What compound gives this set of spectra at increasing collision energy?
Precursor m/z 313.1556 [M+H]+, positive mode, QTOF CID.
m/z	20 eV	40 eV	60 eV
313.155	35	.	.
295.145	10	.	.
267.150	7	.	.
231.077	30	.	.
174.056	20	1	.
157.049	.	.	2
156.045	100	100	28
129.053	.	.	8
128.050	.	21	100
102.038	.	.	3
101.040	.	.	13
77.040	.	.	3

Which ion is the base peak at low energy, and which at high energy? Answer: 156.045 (C10H6NO+) and 128.050 (C9H6N+), respectively.
1. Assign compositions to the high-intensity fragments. 231.077 C12H11N2O3+; 156.045 C10H6NO+; 128.050 C9H6N+
2. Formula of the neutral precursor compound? C18H20N2O3
3. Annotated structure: O=C(O)CN(C(=O)c1cccc2cccnc12)C1CCCCC1
4. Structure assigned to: 2-[N-cyclohexyl-1-(quinolin-8-yl)formamido]acetic acid
